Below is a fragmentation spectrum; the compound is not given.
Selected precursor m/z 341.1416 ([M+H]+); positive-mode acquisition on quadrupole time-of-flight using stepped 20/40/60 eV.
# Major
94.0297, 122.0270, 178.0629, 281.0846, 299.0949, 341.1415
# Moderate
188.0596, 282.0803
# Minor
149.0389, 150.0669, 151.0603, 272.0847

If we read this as [M+H]+, the neutral should be 341.1416 - 1.0073 = 340.1343 Da.
Elemental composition C18H17FN4O2 (+2.3 ppm, RDBE 12), picked from 60 formulas within 10 ppm.
Sub-formulas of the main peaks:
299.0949 C15H12FN4O2+, loss of propene (C3H6)
281.0846 C15H10FN4O+, loss of C3H8O
Structure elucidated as CC(C)Oc1cccc(C(=O)Nc2cnn(-c3ccccc3F)c2)n1; its formula is C18H17FN4O2.
